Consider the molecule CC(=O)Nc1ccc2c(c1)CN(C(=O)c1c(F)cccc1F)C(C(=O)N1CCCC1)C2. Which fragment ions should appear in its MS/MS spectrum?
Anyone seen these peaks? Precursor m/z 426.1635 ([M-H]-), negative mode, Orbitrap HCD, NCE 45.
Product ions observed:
[
41.9980 <14> (CNO-)
113.0198 <44> (C6H3F2-)
160.0754 <100> (C10H10NO-)
246.0791 <31>
307.0867 <18>
426.1631 <13>
]
